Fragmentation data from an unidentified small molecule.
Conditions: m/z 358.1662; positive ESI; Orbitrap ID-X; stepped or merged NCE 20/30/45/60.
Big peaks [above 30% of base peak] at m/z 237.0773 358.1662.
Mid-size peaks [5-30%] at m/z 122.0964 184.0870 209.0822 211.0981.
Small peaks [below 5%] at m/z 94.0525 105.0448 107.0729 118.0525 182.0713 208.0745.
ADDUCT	[M+H]+
FORMULA	C21H19N5O
SMILES	Cc1ccc(NC(=O)Nc2c(-c3ccncc3)nc3ccccn23)cc1C
NAME	1-(3,4-DIMETHYLPHENYL)-3-[2-(PYRIDIN-4-YL)IMIDAZO[1,2-A]PYRIDIN-3-YL]UREA
